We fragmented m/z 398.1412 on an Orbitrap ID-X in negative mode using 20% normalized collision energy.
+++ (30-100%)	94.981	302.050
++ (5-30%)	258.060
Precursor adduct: [M+Cl]-
State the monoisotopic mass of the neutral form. 363.1714
Formula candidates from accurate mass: C19H26ClN3O2 (+1.2 ppm), C9H24ClF2N9O2 (+2.3 ppm), C13H27F2NO8 (+3.6 ppm); 28 CHNOPSFCl formulas within 5 ppm
Molecular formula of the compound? C19H26ClN3O2
Tentative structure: c1c(Cl)ccc2c(CCNC(=O)NC3CCC(CO)CC3)cn(C)c12
